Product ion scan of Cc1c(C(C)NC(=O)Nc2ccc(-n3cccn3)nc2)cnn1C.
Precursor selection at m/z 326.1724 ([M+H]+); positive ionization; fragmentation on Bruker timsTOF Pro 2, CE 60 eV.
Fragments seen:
mz,intensity,formula
82.065,15,
91.029,24,C5H3N2+
93.045,33,C5H5N2+
104.050,13,C7H6N+
116.050,20,
117.057,90,
119.024,94,C6H3N2O+
123.092,100,C7H11N2+
131.060,16,
132.069,13,
133.040,33,C7H5N2O+
134.072,27,C7H8N3+
158.048,39,
160.051,19,C8H6N3O+
161.082,17,C8H9N4+
187.062,51,C9H7N4O+
Ion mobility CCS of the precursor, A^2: 181.1
